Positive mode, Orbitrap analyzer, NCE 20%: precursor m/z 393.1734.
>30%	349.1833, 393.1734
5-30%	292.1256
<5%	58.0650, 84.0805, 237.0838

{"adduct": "[M+H]+", "candidate_formulas": "C19H22F2N4O3 (+0.3 ppm), C16H31F3O3S2 (-1.4 ppm), C14H22F6N4O2 (+3.6 ppm), C14H31ClF2N4S2 (+3.7 ppm), C15H30F2O7S (-4.9 ppm); 57 CHNOPSFCl formulas within 5 ppm", "formula": "C19H22F2N4O3", "precursor_ion": "C19H23F2N4O3+", "neutral_losses": "CO2 (carbon dioxide) to 349.1833", "class": "Quinolines and derivatives / Quinoline carboxylic acids", "smiles": "CC1CN(c2c(F)c(N)c3c(=O)c(C(=O)O)cn(C4CC4)c3c2F)CC(C)N1", "name": "sparfloxacin"}
